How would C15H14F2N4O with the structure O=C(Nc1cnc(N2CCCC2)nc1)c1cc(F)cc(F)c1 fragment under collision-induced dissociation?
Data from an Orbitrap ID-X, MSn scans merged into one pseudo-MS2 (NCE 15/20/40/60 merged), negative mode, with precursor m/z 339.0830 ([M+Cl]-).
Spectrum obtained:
41.998 2
67.030 3
73.008 27
93.015 76
113.021 100
161.047 2
189.078 14
303.106 53
